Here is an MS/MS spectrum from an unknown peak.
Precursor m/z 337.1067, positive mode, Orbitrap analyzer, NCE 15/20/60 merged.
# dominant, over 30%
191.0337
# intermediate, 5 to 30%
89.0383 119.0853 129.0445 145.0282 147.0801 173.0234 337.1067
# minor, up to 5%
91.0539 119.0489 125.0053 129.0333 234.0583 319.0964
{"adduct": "[M+H]+", "precursor_ion": "C20H17O5+", "fragments": "191.0337 C10H7O4+, 173.0234 C10H5O3+, 147.0801 C10H11O+, 145.0282 C9H5O2+, 89.0383 C7H5+", "formula": "C20H16O5", "groups": "ester; ketone; benzene ring", "name": "2-(3,4-dimethylphenyl)-2-oxoethyl 2-oxo-2H-chromene-3-carboxylate", "smiles": "c1cc(C(=O)COC(=O)c2cc3ccccc3oc2=O)cc(C)c1C"}
